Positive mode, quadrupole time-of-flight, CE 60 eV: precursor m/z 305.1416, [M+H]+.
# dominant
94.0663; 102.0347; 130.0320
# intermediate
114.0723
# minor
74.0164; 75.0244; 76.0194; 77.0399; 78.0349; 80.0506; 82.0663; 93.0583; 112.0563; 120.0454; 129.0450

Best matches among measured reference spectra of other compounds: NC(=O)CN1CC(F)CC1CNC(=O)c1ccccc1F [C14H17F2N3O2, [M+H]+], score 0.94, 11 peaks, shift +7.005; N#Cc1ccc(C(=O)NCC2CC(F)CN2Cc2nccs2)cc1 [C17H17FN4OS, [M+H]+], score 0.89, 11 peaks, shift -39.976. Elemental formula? C15H17FN4O2. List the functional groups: amide; tertiary amine; nitrile; benzene ring; pyrrolidine. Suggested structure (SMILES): O=C(NCC1CC(F)CN1CC(N)=O)c1ccc(C#N)cc1.
